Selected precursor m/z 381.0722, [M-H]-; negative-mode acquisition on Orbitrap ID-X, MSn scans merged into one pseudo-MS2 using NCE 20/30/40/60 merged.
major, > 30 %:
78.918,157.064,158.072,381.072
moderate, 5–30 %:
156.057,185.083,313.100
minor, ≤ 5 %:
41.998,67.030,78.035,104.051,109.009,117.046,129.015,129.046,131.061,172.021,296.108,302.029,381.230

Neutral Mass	382.0793
Precursor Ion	C19H18BrN4-
Fragments	158.072 C9H8N3-; 157.064 C9H7N3-; 78.918 Br-
Diagnostic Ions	78.918 = bromide
Formula	C19H19BrN4
Rdbe	12
Groups	secondary amine, benzene ring, pyridine, imidazole, aryl bromide
Smiles	Brc1cccc(C2(CNC(c3cccnc3)c3ncc[nH]3)CC2)c1
